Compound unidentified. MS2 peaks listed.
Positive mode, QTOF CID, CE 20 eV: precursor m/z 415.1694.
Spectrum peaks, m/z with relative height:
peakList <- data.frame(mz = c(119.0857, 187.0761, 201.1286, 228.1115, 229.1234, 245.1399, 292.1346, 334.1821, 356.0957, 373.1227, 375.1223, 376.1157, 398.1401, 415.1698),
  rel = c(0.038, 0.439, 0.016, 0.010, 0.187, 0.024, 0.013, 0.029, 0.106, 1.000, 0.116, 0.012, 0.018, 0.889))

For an [M+H]+ ion, the uncharged species has mass 415.1694 - 1.0073 = 414.1621 Da.
The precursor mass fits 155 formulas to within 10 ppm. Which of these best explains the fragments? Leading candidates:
C15H26N8O2S2 +0.3 ppm, 94%
C15H23F5N6S -0.9 ppm, 94%
C14H26Cl2F2N8 -1.0 ppm, 94%
C13H28FN6O4PS +1.7 ppm, 94%
C22H26N2O4S +1.9 ppm, 94%
Fragment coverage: C22H26N2O4S equals C15H26N8O2S2. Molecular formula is C22H26N2O4S (+1.9 ppm, RDBE 11).
Annotated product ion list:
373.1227 C19H21N2O4S+, loss of propene (C3H6)
356.0957 C19H18NO4S+, loss of C3H9N
229.1234 C15H17O2+, loss of C7H10N2O2S
187.0761 C12H11O2+, loss of C10H16N2O2S
119.0857 C9H11+, loss of C13H16N2O4S
So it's CC(C)c1ccc2c(c1)C1(CCO2)CC1C(=O)NCc1cccc(S(N)(=O)=O)c1, which fits C22H26N2O4S.
